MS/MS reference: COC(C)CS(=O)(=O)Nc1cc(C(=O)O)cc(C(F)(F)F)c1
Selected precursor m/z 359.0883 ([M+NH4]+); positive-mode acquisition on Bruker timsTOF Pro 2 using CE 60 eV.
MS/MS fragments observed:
|m/e|RelativeIntensity|annotation|
|---|---|---|
|206.0420|10|C8H7F3NO2+|
|188.0331|10||
|166.9900|3||
|162.0536|5|C7H7F3N+|
|160.0376|100|C7H5F3N+|
|142.0478|5||
|140.0308|27|C7H4F2N+|
|134.0615|3||
|133.0256|8||
|131.0510|2||
|121.0281|8|C7H5O2+|
|120.0255|6||
|113.0181|3||
|93.0576|6|C6H7N+|
|78.9856|8|CH3O2S+|
Ion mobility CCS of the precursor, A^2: 178.0
